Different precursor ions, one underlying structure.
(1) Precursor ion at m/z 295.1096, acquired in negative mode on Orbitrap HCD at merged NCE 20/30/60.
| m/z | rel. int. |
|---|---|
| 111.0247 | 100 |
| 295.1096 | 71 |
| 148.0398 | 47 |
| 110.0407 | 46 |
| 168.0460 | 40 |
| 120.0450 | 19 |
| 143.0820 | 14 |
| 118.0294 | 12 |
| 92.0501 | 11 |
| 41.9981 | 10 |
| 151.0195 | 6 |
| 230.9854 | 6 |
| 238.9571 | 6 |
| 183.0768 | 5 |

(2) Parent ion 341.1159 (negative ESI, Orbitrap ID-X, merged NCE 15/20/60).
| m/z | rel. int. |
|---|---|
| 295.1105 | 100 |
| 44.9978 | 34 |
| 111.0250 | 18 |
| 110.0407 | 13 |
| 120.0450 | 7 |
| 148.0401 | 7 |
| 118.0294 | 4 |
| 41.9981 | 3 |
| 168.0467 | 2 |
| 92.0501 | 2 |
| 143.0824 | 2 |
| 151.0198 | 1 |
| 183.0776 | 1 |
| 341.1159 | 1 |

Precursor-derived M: 296.1169 from 295.1096 as [M-H]-; 296.1177 from 341.1159 as [M+HCOO]-.
Question: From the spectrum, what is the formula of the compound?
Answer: C14H17FN2O4
Question: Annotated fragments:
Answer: from the [M-H]- precursor, 148.0398 C8H6NO2-; 143.0820 C6H11N2O2-; 120.0450 C7H6NO-; 118.0294 C7H4NO-; 111.0247 C6H4FO-
Question: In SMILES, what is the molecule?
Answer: OC1(C(N)=O)CCN(C(=O)COc2ccccc2F)CC1
